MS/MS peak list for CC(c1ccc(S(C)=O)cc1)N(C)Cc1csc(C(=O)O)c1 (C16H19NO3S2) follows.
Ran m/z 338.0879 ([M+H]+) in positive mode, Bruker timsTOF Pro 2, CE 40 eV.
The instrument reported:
77.039[5%]; 91.055[17%]
92.062[8%]; 93.070[8%]
103.055[6%]; 104.062[3%]
119.050[4%]; 120.057[10%]
121.065[100%]; 141.001[40%]
152.029[3%]; 167.053[28%]
CCS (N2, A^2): 184.6
